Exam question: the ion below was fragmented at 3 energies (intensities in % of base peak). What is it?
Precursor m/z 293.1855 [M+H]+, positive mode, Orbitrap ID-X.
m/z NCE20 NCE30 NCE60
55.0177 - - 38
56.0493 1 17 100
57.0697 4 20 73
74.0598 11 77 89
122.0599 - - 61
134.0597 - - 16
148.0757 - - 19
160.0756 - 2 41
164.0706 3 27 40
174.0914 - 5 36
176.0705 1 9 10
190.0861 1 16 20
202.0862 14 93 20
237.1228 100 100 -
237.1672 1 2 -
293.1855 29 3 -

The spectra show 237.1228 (C12H17N2O3+) as the strongest signal at low energy, with 56.0493 (C3H6N+) taking its place at high energy.
Fragments: 237.1228 C12H17N2O3+; 202.0862 C12H12NO2+; 190.0861 C11H12NO2+; 176.0705 C10H10NO2+; 174.0914 C11H12NO+; 164.0706 C9H10NO2+; 160.0756 C10H10NO+; 148.0757 C9H10NO+
Formula: C16H24N2O3
Name: Carteolol
Smiles: CC(C)(C)NCC(O)COc1cccc2c1CCC(=O)N2
